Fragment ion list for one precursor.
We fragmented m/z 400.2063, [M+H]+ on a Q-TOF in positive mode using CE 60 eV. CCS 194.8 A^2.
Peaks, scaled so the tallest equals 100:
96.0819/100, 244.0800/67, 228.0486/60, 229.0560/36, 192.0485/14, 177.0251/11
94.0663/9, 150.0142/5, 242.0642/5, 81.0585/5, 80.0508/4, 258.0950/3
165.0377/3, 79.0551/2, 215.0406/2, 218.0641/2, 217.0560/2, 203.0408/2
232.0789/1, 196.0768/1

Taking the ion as [M+H]+, the neutral mass is 400.2063 - 1.0073 = 399.1990 Da.
We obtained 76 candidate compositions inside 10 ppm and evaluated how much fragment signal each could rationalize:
C20H23F2N7 +1.8 ppm, 100%
C22H29N3O2S +2.4 ppm, 100%
C14H25N9O5 +2.9 ppm, 100%
C18H29N3O7 -3.8 ppm, 100%
C17H30ClN7S +4.6 ppm, 100%
The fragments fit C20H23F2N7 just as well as C22H29N3O2S, but the true formula is C22H29N3O2S (+2.4 ppm, RDBE 10).
Major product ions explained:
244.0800 C14H14NOS+, loss of C8H16N2O
229.0560 C13H11NOS+, loss of C9H19N2O
228.0486 C13H10NOS+, loss of C9H20N2O
192.0485 C10H10NOS+, loss of C12H20N2O
96.0819 C6H10N+, loss of C16H20N2O2S
With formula C22H29N3O2S, the structure that explains the spectrum is COc1ccccc1-c1csc(C2CCN(CC(=O)NC3CCCC3)CC2)n1.
